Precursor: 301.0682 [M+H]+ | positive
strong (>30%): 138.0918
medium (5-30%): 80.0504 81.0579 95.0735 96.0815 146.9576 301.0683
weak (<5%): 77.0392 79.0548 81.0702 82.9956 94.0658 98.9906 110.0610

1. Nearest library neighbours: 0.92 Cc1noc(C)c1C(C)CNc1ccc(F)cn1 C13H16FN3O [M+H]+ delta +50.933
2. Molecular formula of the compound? C12H16N2O3S2
3. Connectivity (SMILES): c1ccsc1S(=O)(=O)NC(C)Cc1c(C)noc1C
4. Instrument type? Bruker timsTOF Pro 2
5. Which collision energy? stepped 20/40/60 eV
6. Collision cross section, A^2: 161.4
